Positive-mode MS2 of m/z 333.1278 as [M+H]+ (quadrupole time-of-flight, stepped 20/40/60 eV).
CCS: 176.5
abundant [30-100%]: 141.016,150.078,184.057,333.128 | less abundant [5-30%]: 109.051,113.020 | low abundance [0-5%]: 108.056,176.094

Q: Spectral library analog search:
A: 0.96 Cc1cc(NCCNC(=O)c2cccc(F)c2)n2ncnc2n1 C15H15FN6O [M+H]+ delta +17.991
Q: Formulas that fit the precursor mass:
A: C15H25O4PS (-1.8 ppm), C15H14F2N6O (+2.4 ppm), C13H24F3O2PS (+5.6 ppm), C12H21ClN6OS (+5.8 ppm), C16H19F3O4 (-9.1 ppm); 74 CHNOPSFCl formulas within 10 ppm
Q: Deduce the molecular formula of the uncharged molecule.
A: C15H14F2N6O
Q: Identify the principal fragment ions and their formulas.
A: 184.057 C9H8F2NO+; 150.078 C6H8N5+; 141.016 C7H3F2O+
Q: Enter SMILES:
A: Cc1cc(NCCNC(=O)c2ccc(F)cc2F)n2ncnc2n1
